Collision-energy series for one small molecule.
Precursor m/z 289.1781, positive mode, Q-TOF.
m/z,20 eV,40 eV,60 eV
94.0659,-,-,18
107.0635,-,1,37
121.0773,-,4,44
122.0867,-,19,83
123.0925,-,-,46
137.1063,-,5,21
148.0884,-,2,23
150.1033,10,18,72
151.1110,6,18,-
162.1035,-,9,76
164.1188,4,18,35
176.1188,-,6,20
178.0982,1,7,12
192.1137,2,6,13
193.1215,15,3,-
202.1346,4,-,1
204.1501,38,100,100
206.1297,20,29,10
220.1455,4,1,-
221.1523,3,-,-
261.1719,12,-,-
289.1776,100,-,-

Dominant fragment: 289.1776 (C14H21N6O+) at low energy, 204.1501 (C12H18N3+) at high energy.
Question: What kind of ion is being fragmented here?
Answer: [M+H]+
Question: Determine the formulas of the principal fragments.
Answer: 206.1297 C11H16N3O+; 204.1501 C12H18N3+; 192.1137 C10H14N3O+; 178.0982 C9H12N3O+; 176.1188 C10H14N3+; 164.1188 C9H14N3+; 162.1035 C9H12N3+; 150.1033 C8H12N3+
Question: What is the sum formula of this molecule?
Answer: C14H20N6O
Question: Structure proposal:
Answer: C1CC(O)(Cn2ccnn2)CN1c1nc(C)nc(C)c1C
